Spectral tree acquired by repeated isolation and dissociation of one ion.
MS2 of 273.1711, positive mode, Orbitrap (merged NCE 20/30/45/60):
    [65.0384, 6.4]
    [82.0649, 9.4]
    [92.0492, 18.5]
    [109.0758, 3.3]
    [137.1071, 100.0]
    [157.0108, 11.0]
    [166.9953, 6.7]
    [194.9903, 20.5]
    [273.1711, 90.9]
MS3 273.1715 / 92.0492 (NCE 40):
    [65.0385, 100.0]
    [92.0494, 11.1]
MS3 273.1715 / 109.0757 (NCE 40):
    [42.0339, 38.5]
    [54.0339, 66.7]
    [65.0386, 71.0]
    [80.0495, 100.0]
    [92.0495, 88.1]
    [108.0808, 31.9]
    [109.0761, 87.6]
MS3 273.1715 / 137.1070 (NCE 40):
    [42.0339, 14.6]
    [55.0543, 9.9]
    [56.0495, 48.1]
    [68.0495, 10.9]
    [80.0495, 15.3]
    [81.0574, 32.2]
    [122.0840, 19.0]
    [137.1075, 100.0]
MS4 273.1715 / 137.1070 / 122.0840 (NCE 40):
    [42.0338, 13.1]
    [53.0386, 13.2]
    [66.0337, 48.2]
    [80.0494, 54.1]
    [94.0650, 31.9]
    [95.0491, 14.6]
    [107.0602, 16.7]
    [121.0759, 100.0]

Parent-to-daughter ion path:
C15H21N4O+, minus C9H15N3O gives C6H6N+
C15H21N4O+, minus C9H12N2O gives C6H9N2+
C15H21N4O+, minus C7H8N2O gives C8H13N2+, minus CH3 gives C7H10N2+
1. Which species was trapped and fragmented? [M+H]+
2. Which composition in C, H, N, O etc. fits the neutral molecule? C15H20N4O
3. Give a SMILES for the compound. Cc1nn(C)c(C)c1C(C)C(=O)NCc1cccnc1
